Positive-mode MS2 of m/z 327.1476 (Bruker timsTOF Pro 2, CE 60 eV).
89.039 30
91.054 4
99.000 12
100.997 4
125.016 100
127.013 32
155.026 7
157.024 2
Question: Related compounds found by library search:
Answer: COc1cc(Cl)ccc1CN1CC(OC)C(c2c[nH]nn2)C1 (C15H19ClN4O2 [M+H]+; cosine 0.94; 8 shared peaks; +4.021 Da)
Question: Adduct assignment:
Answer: [M+H]+
Question: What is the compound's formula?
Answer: C16H23ClN2O3
Question: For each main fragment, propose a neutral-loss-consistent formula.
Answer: 155.026 C8H8ClO+, 125.016 C7H6Cl+, 99.000 C5H4Cl+, 91.054 C7H7+, 89.039 C7H5+
Question: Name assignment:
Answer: 1-[(4-chloro-2-methoxyphenyl)methyl]-2-(methoxymethyl)-N-methylpyrrolidine-2-carboxamide
Question: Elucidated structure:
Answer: CNC(=O)C1(COC)CCCN1Cc1ccc(Cl)cc1OC
